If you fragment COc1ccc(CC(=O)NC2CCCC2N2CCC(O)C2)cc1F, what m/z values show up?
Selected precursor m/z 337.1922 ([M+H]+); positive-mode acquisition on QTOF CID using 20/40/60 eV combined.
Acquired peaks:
67.054 | 9; 77.039 | 4; 84.081 | 47; 88.076 | 2; 105.034 | 3; 139.056 | 100; 154.123 | 6; 184.077 | 29; 250.124 | 73; 337.193 | 97
